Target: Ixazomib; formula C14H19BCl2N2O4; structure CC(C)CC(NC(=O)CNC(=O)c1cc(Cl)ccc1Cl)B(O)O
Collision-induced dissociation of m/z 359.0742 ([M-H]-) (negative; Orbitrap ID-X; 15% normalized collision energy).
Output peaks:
341.063:100[C14H16BCl2N2O3-] 359.073:38[C14H18BCl2N2O4-] 170.064:11
